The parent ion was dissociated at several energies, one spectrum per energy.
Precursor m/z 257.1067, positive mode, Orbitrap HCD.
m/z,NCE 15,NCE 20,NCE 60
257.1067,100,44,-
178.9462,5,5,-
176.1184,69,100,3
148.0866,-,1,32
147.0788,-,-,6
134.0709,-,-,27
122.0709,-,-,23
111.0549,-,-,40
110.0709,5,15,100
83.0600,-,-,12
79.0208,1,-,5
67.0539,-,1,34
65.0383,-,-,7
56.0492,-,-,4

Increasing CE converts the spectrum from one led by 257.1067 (C10H17N4O2S+) to one led by 110.0709 (C5H8N3+).
adduct	[M+H]+
formula	C10H16N4O2S
smiles	Cc1cnc(NCC2(S(N)(=O)=O)CCC2)nc1
